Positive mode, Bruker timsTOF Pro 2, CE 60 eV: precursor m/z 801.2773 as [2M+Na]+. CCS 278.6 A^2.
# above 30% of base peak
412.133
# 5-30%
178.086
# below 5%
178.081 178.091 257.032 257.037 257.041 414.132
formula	C21H21F2NO4
smiles	O=C(O)CCN(C(=O)c1ccc(-c2ccc(F)cc2)cc1F)C1CCOCC1
